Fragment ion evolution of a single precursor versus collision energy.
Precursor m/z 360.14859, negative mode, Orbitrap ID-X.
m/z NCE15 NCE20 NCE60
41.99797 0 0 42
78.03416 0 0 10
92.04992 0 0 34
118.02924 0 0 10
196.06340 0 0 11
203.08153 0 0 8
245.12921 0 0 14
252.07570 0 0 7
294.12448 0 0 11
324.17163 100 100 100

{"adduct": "[M+Cl]-", "fragments": "324.17163 C19H22N3O2-, 294.12448 C17H16N3O2-, 245.12921 C14H17N2O2-, 118.02924 C7H4NO-, 92.04992 C6H6N-, 41.99797 CNO-", "formula": "C19H23N3O2", "smiles": "O=C(c1ccc(NC(=O)c2ccncc2)cc1)N(CCC)CCC"}
